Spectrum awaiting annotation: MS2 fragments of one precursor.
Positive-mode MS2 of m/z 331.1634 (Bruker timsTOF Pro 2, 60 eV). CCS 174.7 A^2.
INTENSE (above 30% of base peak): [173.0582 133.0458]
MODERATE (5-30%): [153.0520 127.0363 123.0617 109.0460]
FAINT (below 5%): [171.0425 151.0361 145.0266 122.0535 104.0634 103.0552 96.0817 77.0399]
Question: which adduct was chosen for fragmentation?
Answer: [M+H]+
Question: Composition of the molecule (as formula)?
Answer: C16H21F3N2O2
Question: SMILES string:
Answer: Cc1cc(CN2CCCC(O)(CC(N)=O)C2)ccc1C(F)(F)F
